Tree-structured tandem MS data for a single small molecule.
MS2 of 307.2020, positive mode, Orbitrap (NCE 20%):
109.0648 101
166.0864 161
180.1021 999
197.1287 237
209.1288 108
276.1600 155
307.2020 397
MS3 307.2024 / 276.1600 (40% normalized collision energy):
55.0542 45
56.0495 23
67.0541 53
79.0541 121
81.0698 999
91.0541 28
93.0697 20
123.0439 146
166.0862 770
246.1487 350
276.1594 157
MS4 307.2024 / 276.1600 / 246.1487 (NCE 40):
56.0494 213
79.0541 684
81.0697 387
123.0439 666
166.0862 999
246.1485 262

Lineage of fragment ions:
C17H27N2O3+, minus CH5N gives C16H22NO3+, minus CH2O gives C15H20NO2+
{"adduct": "[M+H]+", "formula": "C17H26N2O3", "smiles": "CCc1ccc(C(=O)N2CCN(C)C3(CCOCC3)CC2)o1"}
